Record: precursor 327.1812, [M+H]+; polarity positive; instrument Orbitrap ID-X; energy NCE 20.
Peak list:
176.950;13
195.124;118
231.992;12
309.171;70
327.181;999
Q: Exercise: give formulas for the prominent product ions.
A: 309.171 C18H21N4O+; 195.124 C9H15N4O+
Q: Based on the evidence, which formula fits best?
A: C18H22N4O2
Q: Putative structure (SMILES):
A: C1COCCN1c1ccnc(CNC(=O)CCc2ccccc2)n1
